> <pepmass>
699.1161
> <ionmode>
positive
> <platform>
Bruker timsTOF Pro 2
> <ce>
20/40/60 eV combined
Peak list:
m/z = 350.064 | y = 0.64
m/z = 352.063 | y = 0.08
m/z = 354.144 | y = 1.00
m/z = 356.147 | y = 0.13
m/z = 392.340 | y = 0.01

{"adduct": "[2M+H]+", "neutral_mass": "349.0555", "formula": "C15H15N3O3S2", "rdbe": "10"}
